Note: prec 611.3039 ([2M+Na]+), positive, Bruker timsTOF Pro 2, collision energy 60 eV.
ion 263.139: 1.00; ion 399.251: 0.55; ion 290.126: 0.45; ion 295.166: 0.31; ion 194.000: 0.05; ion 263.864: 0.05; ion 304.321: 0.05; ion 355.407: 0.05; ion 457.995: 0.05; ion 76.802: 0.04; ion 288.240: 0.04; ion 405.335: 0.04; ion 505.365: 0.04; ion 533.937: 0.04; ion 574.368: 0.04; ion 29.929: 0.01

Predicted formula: C15H22N2O4. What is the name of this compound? N2-{[1-(methoxymethyl)cyclohexyl]methyl}furan-2,4-dicarboxamide. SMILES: N(CC1(COC)CCCCC1)C(=O)c1cc(C(N)=O)co1.
